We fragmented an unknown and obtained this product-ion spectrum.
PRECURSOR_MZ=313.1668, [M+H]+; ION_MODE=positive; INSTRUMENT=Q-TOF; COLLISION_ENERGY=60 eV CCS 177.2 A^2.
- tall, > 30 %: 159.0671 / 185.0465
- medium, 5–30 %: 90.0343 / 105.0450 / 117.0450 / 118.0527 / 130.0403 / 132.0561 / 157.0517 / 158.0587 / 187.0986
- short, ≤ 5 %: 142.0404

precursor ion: C17H21N4O2+
formula: C17H20N4O2
rdbe: 10
groups: amide, nitrile, benzene ring, imidazole
smiles: CCn1c(NC(=O)C2CCCOC2C)nc2cc(C#N)ccc21
